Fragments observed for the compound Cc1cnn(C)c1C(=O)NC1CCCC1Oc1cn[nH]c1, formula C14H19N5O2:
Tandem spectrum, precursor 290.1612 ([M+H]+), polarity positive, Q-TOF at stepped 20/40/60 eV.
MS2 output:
BEGIN PEAKS
85.0397	0.02 (C3H5N2O+)
95.0605	0.04 (C5H7N2+)
97.0762	0.06 (C5H9N2+)
109.0398	0.05 (C5H5N2O+)
109.0765	0.02 (C6H9N2+)
123.0557	1.00 (C6H7N2O+)
123.0922	0.04 (C7H11N2+)
140.0823	0.03 (C6H10N3O+)
192.1136	0.03 (C10H14N3O+)
206.1296	0.08 (C11H16N3O+)
290.1618	0.34 (C14H20N5O2+)
END PEAKS
